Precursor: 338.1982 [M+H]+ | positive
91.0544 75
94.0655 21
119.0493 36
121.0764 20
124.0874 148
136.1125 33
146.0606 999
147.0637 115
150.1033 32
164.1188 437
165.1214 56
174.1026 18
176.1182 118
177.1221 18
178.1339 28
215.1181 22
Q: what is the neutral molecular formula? C19H23N5O. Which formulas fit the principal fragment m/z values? 176.1182 C10H14N3+; 164.1188 C9H14N3+; 150.1033 C8H12N3+; 146.0606 C9H8NO+; 136.1125 C9H14N+; 124.0874 C6H10N3+; 119.0493 C8H7O+; 91.0544 C7H7+. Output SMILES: COc1ccc(CN2CCCC2c2ccc(N(C)C)nn2)cc1C#N. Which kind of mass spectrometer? Bruker timsTOF Pro 2. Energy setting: 40 eV. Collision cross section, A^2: 175.1.
